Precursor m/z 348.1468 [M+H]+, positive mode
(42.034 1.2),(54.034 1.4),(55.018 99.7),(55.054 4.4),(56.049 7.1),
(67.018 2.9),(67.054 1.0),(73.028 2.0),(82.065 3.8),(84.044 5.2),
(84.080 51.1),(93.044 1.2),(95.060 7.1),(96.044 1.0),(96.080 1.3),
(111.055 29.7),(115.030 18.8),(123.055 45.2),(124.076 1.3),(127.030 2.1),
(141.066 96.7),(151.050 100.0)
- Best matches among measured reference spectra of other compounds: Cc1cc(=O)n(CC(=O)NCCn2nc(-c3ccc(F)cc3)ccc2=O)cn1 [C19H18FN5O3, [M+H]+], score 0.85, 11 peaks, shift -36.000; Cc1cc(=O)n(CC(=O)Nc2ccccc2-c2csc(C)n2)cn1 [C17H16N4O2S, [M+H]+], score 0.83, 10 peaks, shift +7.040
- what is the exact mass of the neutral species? 347.1394
- Proposed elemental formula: C16H18FN5O3
- Which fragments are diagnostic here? 84.080 = tetrahydropyridinium (piperidine type)
- Which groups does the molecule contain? amide; piperidine; pyrimidine; aryl fluoride
- Which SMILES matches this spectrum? C1CC(Oc2ncc(F)cn2)CCN1C(=O)Cn1cnc(C)cc1=O
- Instrument: Orbitrap ID-X
- Which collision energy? NCE 60
